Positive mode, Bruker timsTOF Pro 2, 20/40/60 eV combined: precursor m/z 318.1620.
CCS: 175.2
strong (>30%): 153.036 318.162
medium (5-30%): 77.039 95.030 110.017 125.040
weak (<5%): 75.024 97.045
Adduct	[M+H]+
Formula	C17H20FN3O2
Smiles	COc1cc(C(=O)N2CCC(Cc3ncc[nH]3)CC2)ccc1F
Name	1-(4-fluoro-3-methoxybenzoyl)-4-[(1H-imidazol-2-yl)methyl]piperidine
